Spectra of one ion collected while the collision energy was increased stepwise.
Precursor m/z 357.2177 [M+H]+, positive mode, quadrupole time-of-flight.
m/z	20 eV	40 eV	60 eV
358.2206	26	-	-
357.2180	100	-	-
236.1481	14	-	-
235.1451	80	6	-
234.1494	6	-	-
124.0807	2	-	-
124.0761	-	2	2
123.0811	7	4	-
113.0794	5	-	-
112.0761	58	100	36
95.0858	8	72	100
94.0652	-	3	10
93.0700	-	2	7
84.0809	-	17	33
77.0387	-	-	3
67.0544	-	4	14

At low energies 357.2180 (C21H29N2O3+) dominates the spectrum; 95.0858 (C7H11+) does so at high energies.
Fragments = 235.1451 C13H19N2O2+, 112.0761 C6H10NO+, 95.0858 C7H11+, 94.0652 C6H8N+, 84.0809 C5H10N+, 67.0544 C5H7+
Formula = C21H28N2O3
Smiles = COc1ccccc1NC(=O)C1CCN(C(=O)C2CC3CCC2C3)CC1
